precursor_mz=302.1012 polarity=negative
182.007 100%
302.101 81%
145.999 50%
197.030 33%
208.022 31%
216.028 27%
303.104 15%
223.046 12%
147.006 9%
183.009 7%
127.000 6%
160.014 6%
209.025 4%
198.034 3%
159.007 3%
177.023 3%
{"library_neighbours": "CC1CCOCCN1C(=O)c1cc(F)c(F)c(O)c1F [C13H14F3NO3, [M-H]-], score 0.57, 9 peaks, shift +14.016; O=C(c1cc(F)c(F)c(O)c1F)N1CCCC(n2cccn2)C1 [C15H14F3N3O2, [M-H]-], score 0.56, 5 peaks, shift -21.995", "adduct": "[M-H]-", "candidate_formulas": "C14H16F3NO3 (+0.8 ppm), C12H13N7O3 (+1.6 ppm), C8H21N3O7S (-5.1 ppm); 41 CHNOPSFCl formulas within 10 ppm", "formula": "C14H16F3NO3", "precursor_ion": "C14H15F3NO3-", "fragments": "223.046 C11H7F2NO2-, 216.028 C9H5F3NO2-, 208.022 C10H4F2NO2-, 197.030 C9H5F2NO2-, 145.999 C6HF3O-", "smiles": "CN(CC1CCCCO1)C(=O)c1cc(F)c(F)c(O)c1F", "instrument": "Bruker timsTOF Pro 2", "collision_energy": "40 eV", "ccs": "168.6"}
